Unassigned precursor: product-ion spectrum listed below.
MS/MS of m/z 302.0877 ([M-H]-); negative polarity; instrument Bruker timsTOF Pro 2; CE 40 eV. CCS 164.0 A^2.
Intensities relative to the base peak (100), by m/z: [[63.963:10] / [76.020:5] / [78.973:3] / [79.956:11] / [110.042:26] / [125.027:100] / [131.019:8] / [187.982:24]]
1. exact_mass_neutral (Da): 303.0941
2. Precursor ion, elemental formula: C13H17FNO4S-
3. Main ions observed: 110.042 C6H5FN-, 79.956 O3S-, 63.963 O2S-
4. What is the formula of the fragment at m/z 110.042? C6H5FN-
5. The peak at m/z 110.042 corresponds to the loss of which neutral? C7H12O4S
6. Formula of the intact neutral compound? C13H18FNO4S
7. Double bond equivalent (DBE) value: 5
8. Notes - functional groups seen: methoxy; aniline nitrogen; sulfonamide; benzene ring; aryl fluoride
9. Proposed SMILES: COc1cc(F)ccc1NS(=O)(=O)CC1(OC)CCC1
